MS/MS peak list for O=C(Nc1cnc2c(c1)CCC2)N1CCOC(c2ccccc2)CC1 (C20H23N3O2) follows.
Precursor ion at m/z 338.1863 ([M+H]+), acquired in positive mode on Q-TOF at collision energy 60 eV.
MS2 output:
161.072 100
133.040 14
159.056 8
118.065 2
117.058 2
